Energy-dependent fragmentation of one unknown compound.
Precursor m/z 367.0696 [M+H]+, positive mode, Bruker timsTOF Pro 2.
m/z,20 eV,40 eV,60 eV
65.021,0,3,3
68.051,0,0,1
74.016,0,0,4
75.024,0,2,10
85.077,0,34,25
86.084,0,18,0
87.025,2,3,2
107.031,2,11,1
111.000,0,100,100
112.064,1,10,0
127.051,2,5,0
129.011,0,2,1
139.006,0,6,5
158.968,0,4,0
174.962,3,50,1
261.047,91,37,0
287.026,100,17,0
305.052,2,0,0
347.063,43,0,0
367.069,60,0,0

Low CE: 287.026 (C11H12ClN2O3S+) most intense. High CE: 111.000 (C6H4Cl+) most intense.
Fragments: 347.063 C14H17ClFN2O3S+, 287.026 C11H12ClN2O3S+, 174.962 C6H4ClO2S+, 111.000 C6H4Cl+, 107.031 C4H5F2O+, 86.084 C4H10N2+, 85.077 C4H9N2+
Formula: C14H17ClF2N2O3S
Smiles: CC(F)(F)CC(=O)N1CCN(S(=O)(=O)c2cccc(Cl)c2)CC1
